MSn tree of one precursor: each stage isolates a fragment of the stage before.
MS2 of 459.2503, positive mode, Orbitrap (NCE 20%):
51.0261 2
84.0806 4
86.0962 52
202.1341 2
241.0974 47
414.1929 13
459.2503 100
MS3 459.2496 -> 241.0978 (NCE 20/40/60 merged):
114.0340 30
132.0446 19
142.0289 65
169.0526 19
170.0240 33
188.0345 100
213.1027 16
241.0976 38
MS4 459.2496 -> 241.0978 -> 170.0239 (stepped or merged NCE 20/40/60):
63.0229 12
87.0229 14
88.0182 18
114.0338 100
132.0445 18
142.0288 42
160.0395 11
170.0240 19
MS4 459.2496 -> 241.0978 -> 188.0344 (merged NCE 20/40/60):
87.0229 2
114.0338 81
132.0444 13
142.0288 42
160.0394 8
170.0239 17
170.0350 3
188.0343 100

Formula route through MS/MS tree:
C26H31N6O2+ -(C12H18N4)-> C14H13N2O2+ -(C4H9N)-> C10H4NO2+
What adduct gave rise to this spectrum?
[M+H]+
Based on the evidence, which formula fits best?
C26H30N6O2
Assigned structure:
CC1CCNC(=O)c2cc3ccc(C(=O)Nc4nc5ccccc5n4CCCN(C)C)cc3n21
